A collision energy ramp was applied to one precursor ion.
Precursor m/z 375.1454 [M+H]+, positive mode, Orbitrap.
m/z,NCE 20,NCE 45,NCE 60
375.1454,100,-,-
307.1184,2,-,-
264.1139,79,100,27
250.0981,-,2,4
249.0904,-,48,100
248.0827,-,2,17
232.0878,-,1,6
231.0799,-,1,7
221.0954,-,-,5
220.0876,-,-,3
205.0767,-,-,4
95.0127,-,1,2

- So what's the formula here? C21H18N4O3
- Structure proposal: n1c(OC)ccc2c1c(CCNC(=O)c1ccco1)c1n2Cc2cccnc2-1
- Name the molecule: nmdpef
